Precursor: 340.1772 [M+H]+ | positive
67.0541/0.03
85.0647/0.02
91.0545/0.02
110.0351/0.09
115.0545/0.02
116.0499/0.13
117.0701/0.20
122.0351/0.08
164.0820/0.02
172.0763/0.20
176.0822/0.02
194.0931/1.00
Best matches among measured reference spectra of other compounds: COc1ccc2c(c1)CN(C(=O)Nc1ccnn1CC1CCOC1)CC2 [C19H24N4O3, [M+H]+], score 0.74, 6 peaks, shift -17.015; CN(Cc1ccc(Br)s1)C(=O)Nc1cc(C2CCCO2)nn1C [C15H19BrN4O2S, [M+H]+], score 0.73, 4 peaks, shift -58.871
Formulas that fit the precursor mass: C18H21N5O2 (+1.2 ppm), C13H22ClN9 (+3.7 ppm), C14H29NO6S (-4.8 ppm), C16H20F3N5 (+8.4 ppm), C16H31Cl2NO2 (-9.6 ppm); 33 CHNOPSFCl formulas within 10 ppm
From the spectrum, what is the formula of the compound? C18H21N5O2
Fragment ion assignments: 194.0931 C9H12N3O2+; 116.0499 C8H6N+; 110.0351 C4H4N3O+
Loss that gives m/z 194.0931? C9H10N2
Give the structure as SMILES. CN(Cc1ccc(C#N)cc1)C(=O)Nc1ccnn1CC1CCOC1
Structure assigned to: 1-[(4-cyanophenyl)methyl]-1-methyl-3-{1-[(oxolan-3-yl)methyl]-1H-pyrazol-5-yl}urea
MS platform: Bruker timsTOF Pro 2
Collision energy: 40 eV
Collision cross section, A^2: 184.2
